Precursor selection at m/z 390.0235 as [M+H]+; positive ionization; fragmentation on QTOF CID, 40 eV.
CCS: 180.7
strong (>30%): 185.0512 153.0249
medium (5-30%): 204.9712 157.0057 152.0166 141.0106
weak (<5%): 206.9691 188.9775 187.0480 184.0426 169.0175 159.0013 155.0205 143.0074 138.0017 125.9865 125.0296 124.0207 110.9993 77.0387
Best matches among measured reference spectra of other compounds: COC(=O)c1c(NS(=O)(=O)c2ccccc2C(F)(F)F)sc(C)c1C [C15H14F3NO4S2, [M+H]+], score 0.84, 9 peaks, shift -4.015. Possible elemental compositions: C15H16ClNO5S2 (+1.0 ppm), C10H17Cl2F3NO5P (-2.9 ppm), C16H8F5NO3S (+4.4 ppm), C16H6ClF2N5O3 (+9.0 ppm), C11H18ClFN3O3PS2 (-9.6 ppm); 188 CHNOPSFCl formulas within 10 ppm. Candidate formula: C15H16ClNO5S2. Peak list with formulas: 204.9712 C7H6ClO3S+, 185.0512 C8H11NO2S+, 153.0249 C7H7NOS+, 152.0166 C7H6NOS+, 141.0106 C7H6ClO+. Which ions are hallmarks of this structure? 77.0387 = phenyl. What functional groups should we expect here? ester; methoxy; sulfonamide; benzene ring; thiophene; aryl chloride. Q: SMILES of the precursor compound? N(c1sc(C)c(C)c1C(=O)OC)S(=O)(=O)c1ccc(OC)c(Cl)c1.
